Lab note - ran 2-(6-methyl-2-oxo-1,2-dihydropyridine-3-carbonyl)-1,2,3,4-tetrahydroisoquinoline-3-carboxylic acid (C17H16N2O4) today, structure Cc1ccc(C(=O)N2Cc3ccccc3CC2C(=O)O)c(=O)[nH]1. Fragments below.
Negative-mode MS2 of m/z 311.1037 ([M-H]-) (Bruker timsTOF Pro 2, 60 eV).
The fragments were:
<ms2>
<Peak productMz="66.0336" ab="7" label="C4H4N-"/>
<Peak productMz="72.0081" ab="5" label="C2H2NO2-"/>
<Peak productMz="90.0340" ab="4" label="C6H4N-"/>
<Peak productMz="91.0306" ab="3" label="C5H3N2-"/>
<Peak productMz="103.0545" ab="16" label="C8H7-"/>
<Peak productMz="105.0707" ab="20" label="C8H9-"/>
<Peak productMz="106.0292" ab="3" label="C6H4NO-"/>
<Peak productMz="107.0371" ab="3"/>
<Peak productMz="108.0445" ab="100" label="C6H6NO-"/>
<Peak productMz="115.0549" ab="10" label="C9H7-"/>
<Peak productMz="130.0657" ab="6" label="C9H8N-"/>
<Peak productMz="133.0406" ab="16" label="C7H5N2O-"/>
<Peak productMz="166.0675" ab="5"/>
<Peak productMz="176.0717" ab="30" label="C10H10NO2-"/>
<Peak productMz="231.0910" ab="9"/>
<Peak productMz="247.0882" ab="19" label="C16H11N2O-"/>
</ms2>
